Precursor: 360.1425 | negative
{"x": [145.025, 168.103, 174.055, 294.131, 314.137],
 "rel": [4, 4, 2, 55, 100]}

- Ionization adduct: [M+HCOO]-
- What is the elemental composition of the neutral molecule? C16H20F3NO2
- Assigned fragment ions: 314.137 C16H19F3NO2-, 294.131 C16H18F2NO2-, 168.103 C9H14NO2-
- Putative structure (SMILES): O=C(NCC1CCCC(CO)C1)c1cccc(C(F)F)c1F
- Instrument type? Bruker timsTOF Pro 2
- Which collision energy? 20 eV
- CCS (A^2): 181.3
